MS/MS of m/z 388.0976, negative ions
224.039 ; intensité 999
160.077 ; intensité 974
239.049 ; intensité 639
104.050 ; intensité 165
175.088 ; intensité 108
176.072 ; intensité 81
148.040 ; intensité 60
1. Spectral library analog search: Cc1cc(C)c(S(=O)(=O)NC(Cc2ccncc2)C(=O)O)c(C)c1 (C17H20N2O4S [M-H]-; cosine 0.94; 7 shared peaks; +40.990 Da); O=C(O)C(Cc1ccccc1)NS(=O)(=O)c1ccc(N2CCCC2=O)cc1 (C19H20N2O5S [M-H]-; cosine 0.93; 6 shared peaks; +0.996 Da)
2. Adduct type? [M-H]-
3. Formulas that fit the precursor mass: C18H19N3O5S (+0.9 ppm), C21H16ClN5O (+1.4 ppm), C11H16FN9O4S (+4.8 ppm), C10H20FN5O8S (+8.3 ppm); 147 CHNOPSFCl formulas within 10 ppm
4. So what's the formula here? C18H19N3O5S
5. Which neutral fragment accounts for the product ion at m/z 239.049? C8H7NO2
6. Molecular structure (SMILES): O=C(O)C(Cc1ccncc1)NS(=O)(=O)c1ccc(N2CCCC2=O)cc1
7. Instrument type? Bruker timsTOF Pro 2
8. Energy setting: 40 eV
9. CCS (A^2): 207.4
